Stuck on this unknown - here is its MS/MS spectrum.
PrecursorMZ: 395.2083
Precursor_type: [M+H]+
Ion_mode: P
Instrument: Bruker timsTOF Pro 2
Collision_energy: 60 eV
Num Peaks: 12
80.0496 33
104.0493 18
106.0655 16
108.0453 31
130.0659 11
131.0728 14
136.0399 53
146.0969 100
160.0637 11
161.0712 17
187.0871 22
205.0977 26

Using [M+H]+, the arithmetic 395.2083 - 1.0073 gives 394.2010 Da for M.
How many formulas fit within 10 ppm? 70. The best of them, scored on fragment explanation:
C15H26N10OS -0.4 ppm, 100%
C22H26N4O3 +1.4 ppm, 100%
C19H27FN4O4 -1.5 ppm, 100%
C20H31N2O4P -2.8 ppm, 100%
C21H31ClN2O3 -3.3 ppm, 100%
Equal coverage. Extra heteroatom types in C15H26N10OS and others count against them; C22H26N4O3 stands (+1.4 ppm, RDBE 12).
Annotated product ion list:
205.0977 C11H13N2O2+, loss of C11H14N2O
187.0871 C11H11N2O+, loss of C11H16N2O2
146.0969 C10H12N+, loss of C12H15N3O3
136.0399 C7H6NO2+, loss of C15H21N3O
108.0453 C6H6NO+, loss of C16H21N3O2
104.0493 C7H6N+, loss of C15H21N3O3
80.0496 C5H6N+, loss of C17H21N3O3
The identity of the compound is Cn1ccc(C(=O)N2CCN(C3CCCN(c4ccccc4)C3=O)CC2)cc1=O, formula C22H26N4O3.
